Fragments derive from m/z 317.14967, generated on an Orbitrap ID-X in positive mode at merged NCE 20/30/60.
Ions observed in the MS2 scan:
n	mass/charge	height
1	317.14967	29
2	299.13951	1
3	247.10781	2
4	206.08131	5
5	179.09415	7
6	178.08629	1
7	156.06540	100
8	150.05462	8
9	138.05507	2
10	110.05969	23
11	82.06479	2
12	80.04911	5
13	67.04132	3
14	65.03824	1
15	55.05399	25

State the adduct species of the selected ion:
[M+H]+
Neutral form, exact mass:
316.1423
Going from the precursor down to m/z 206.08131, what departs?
C6H9NO
Formula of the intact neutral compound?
C17H20N2O4
How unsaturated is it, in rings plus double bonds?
9
What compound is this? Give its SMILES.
CCCc1nc(C(=O)N2CC(C)Oc3ccc(OC)cc32)co1
